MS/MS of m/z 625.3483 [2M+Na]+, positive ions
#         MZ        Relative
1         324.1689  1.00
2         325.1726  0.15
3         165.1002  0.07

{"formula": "C17H23N3O2", "precursor_ion": "C34H46N6NaO4+", "fragments": "324.1689 C17H23N3NaO2+; 165.1002 C7H14N2NaO+", "smiles": "CC(=O)NC1CCCN(C(=O)NC2CC2c2ccccc2)C1", "instrument": "Bruker timsTOF Pro 2", "collision_energy": "60 eV", "ccs": "237.9"}
